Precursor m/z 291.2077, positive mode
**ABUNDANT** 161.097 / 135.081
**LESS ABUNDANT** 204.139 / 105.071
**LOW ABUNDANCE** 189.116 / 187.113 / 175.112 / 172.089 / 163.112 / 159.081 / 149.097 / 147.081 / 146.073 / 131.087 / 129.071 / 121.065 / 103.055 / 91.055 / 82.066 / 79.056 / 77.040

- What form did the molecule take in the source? [M+H]+
- What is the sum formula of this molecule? C17H26N2O2
- How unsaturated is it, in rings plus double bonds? 6
- Translate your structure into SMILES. COc1ccc2c(c1)CCCN(C(C)C(=O)NC(C)C)C2
- State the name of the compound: 2-(7-methoxy-2,3,4,5-tetrahydro-1H-2-benzazepin-2-yl)-N-(propan-2-yl)propanamide
- Which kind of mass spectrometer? Bruker timsTOF Pro 2
- Collision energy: 40 eV
- Collision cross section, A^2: 172.7
